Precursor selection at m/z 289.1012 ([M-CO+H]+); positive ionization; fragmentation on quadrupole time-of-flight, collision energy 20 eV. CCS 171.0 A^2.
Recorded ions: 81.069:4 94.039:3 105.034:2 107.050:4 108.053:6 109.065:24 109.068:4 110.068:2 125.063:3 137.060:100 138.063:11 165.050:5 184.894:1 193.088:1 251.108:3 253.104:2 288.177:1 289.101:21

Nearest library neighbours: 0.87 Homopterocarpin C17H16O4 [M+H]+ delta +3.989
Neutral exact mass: 316.0882
Give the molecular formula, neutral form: C16H16N2O3S
Precursor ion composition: C15H17N2O2S+
Top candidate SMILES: COc1ccc(OCC(=O)Nc2sc(C)c(C)c2C#N)cc1
Name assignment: N-(3-cyano-4,5-dimethylthiophen-2-yl)-2-(4-methoxyphenoxy)acetamide
